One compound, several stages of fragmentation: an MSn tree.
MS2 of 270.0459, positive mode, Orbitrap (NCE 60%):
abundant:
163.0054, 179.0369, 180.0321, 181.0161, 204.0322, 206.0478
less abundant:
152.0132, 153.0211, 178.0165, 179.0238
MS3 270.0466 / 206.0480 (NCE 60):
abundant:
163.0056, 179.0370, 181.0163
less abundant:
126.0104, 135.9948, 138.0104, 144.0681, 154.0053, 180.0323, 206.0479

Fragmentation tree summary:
C11H13ClN3OS+, minus CH4OS gives C10H9ClN3+
{"adduct": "[M+H]+", "formula": "C11H12ClN3OS", "smiles": "C[S+]([O-])CCNc1ccc2cc(Cl)cnc2n1"}
